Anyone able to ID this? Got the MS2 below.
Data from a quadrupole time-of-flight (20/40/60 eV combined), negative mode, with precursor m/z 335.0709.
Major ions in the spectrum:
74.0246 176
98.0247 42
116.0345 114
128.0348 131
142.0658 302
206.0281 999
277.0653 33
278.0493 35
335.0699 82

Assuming [M-H]-, what neutral mass results? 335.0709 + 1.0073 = 336.0782 Da.
Mass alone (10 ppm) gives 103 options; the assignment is C15H16N2O5S, error +0.5 ppm, RDBE 9.
Observed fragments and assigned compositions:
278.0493 C13H12NO4S-, loss of C2H3NO
206.0281 C10H8NO2S-, loss of C5H7NO3
128.0348 C5H6NO3-, loss of C10H9NO2S
116.0345 C4H6NO3-, loss of C11H9NO2S
98.0247 C4H4NO2-, loss of C11H11NO3S
74.0246 C2H4NO2-, loss of C13H11NO3S
Assign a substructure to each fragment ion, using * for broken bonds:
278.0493 *OC(=O)CCNS(=O)(=O)c1ccc2ccccc2c1
206.0281 *NS(=O)(=O)c1ccc2ccccc2c1
128.0348 *CCC(=O)OCC(N)=O
116.0345 *CC(=O)OCC(N)=O
With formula C15H16N2O5S, the structure that explains the spectrum is NC(=O)COC(=O)CCNS(=O)(=O)c1ccc2ccccc2c1.
